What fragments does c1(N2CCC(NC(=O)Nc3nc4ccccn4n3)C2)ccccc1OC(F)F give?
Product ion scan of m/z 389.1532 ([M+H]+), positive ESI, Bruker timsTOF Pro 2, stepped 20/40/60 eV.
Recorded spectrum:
Large (over 30%): 161.046, 229.116 [C11H15F2N2O+]
Medium (5 to 30%): 212.089 [C11H12F2NO+], 389.154 [C18H19F2N6O2+]
Small (up to 5%): 135.068, 172.074 [C11H10NO+], 209.109, 235.088 [C12H12FN2O2+]
